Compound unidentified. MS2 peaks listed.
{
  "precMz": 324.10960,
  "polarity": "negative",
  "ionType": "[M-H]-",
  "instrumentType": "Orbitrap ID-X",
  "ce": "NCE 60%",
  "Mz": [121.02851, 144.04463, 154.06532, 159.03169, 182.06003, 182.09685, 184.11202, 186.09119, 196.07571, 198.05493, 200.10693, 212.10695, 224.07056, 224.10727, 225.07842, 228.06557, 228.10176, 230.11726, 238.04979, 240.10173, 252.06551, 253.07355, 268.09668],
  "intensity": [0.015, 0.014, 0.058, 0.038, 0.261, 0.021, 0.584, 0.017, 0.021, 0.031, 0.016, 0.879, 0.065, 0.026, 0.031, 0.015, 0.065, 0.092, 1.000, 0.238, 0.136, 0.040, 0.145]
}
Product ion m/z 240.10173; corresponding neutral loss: CN4O
What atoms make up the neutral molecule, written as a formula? C16H15N5O3
Candidate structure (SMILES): CC1n2c(=O)c(C(=O)c3nn[nH]n3)c(O)c3cccc(c32)C1(C)C
